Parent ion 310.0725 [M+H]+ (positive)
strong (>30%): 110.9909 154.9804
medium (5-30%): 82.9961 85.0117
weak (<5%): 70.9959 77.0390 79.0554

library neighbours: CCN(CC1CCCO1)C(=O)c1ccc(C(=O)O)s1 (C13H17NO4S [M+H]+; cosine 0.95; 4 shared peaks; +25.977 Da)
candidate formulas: C12H14F3NO3S (+1.9 ppm), C8H18Cl2FN3O4 (-2.0 ppm), C18H12FNOS (+9.3 ppm), C9H16Cl2F3N3O (+9.6 ppm), C11H16FNO6S (-9.7 ppm); 60 CHNOPSFCl formulas within 10 ppm
formula: C12H14F3NO3S
fragments: 154.9804 C6H3O3S+
smiles: CCC(C)C(NC(=O)c1ccc(C(=O)O)s1)C(F)(F)F
name: 5-[(1,1,1-trifluoro-3-methylpentan-2-yl)carbamoyl]thiophene-2-carboxylic acid
instrument: Bruker timsTOF Pro 2
collision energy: 60 eV
ccs: 165.9
